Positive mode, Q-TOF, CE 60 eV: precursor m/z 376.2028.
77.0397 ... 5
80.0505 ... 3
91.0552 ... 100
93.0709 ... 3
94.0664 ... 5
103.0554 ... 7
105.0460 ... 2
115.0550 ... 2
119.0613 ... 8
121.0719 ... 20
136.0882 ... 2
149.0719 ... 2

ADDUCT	[M+H]+
CANDIDATE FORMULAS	C23H25N3O2 (+2.3 ppm), C14H28F3N3O5 (-6.9 ppm), C11H31FN7O2PS (-7.0 ppm), C12H31ClFN7OS (-7.5 ppm), C16H30FN5S2 (+7.6 ppm); 60 CHNOPSFCl formulas within 10 ppm
FORMULA	C23H25N3O2
DIAGNOSTIC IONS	91.0552 = benzyl/tropylium; 77.0397 = phenyl
GROUPS	amide, benzene ring, pyrazole
SMILES	CC(NC(=O)C1CC1c1cnn(C)c1)c1cccc(OCc2ccccc2)c1
